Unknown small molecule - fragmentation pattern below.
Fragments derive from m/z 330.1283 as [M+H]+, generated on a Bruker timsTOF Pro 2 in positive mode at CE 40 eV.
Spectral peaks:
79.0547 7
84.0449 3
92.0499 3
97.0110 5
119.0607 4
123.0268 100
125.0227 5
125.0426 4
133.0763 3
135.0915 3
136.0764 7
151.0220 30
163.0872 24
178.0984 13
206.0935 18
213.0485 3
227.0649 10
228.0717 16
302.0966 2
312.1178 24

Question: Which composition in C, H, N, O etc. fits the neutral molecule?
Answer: C17H19N3O2S
Question: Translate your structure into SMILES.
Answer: s1ccc(C2CC2)c1C(=O)Nc1ccc(N2CCOCC2)cn1
